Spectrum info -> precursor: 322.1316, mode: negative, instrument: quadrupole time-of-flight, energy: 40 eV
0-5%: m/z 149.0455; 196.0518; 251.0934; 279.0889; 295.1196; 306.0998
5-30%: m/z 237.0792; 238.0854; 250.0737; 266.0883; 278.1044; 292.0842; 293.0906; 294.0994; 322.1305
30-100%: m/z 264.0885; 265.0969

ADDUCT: [M-H]-
NEUTRAL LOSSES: C2H4 (ethylene) to 294.0994
FORMULA: C17H17N5O2
SMILES: o1nc(C)c2c(Nc3ccc4c(c3)CCC(=O)N4CC)ncnc12
